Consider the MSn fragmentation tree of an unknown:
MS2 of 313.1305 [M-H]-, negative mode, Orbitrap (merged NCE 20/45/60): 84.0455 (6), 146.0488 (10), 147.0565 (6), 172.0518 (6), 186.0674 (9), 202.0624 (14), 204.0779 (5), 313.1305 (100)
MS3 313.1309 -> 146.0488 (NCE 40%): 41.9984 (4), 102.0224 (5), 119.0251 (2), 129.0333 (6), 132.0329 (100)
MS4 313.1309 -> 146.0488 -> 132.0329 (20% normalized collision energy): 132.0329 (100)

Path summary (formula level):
C16H17N4O3- -(C8H11N2O2)-> C8H6N2O- -(CH2)-> C7H4N2O-
formula: C16H18N4O3
name: N-[(3-ethyl-1,2-oxazol-4-yl)methyl]-N,3-dimethyl-2-oxo-2,3-dihydro-1H-1,3-benzodiazole-5-carboxamide
smiles: CCc1nocc1CN(C)C(=O)c1ccc2[nH]c(=O)n(C)c2c1
